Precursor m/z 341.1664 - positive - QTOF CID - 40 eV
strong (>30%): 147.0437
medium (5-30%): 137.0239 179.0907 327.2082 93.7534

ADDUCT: [M+H]+
FORMULA: C20H21FN2O2
SMILES: O=C(c1ccc2c(c1)CCO2)N1CCC(Nc2ccc(F)cc2)CC1
